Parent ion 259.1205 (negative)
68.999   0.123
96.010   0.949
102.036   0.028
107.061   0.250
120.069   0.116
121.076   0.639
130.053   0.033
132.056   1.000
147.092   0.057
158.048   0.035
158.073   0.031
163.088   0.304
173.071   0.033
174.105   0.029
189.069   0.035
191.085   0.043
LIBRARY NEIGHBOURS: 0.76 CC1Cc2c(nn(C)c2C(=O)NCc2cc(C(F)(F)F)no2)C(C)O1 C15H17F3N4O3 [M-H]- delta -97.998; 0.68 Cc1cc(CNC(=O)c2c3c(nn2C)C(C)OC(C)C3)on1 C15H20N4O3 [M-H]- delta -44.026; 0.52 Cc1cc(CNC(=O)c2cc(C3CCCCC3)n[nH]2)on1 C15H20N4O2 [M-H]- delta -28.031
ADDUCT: [M-H]-
NEUTRAL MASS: 260.1273
CANDIDATE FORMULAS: C13H16N4O2 (+1.7 ppm), C8H19F3N4S (-1.8 ppm), C10H17FN4O3 (-2.7 ppm), C12H20O6 (+6.9 ppm), C7H18F2N4O4 (-7.1 ppm); 11 CHNOPSFCl formulas within 10 ppm
FORMULA: C13H16N4O2
FRAGMENTS: 163.088 C9H11N2O-, 132.056 C7H6N3-, 121.076 C7H9N2-
RDBE: 8
SMILES: Cc1cc(CNC(=O)c2cc(C3CC3)n(C)n2)on1
INSTRUMENT: Bruker timsTOF Pro 2
COLLISION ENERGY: 40 eV
CCS: 168.0
